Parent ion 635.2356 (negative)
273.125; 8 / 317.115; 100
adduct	[2M-H]-
formula	C16H18N2O5
precursor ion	C32H35N4O10-
smiles	CC(C)CC(NC(=O)c1ccc2c(c1)C(=O)N(C)C2=O)C(=O)O
instrument	Bruker timsTOF Pro 2
collision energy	20 eV
ccs	250.5
